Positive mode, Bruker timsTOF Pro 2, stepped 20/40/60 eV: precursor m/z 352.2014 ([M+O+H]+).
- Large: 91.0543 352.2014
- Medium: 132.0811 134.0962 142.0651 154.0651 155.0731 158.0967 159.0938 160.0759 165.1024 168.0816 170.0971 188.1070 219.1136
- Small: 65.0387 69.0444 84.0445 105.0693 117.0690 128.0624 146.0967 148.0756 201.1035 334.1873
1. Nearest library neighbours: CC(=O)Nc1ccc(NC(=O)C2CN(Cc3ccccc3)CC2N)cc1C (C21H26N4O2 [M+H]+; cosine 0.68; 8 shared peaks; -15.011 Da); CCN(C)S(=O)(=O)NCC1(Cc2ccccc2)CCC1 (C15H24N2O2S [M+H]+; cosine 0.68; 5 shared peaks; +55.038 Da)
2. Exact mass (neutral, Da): 335.1998
3. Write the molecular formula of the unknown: C21H25N3O
4. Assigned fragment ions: 188.1070 C12H14NO+; 170.0971 C12H12N+; 168.0816 C12H10N+; 134.0962 C9H12N+; 91.0543 C7H7+
5. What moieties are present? amide; primary amine; tertiary amine; benzene ring; pyrrolidine
6. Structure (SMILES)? NC1CN(Cc2ccccc2)CC1C(=O)N1CCc2ccccc2C1
7. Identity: 1-benzyl-4-(1,2,3,4-tetrahydroisoquinoline-2-carbonyl)pyrrolidin-3-amine
